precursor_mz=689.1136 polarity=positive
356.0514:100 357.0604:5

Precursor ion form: [2M+Na]+
What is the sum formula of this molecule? C17H10F3NO3
MS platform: Bruker timsTOF Pro 2
Energy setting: 20 eV
CCS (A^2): 244.1
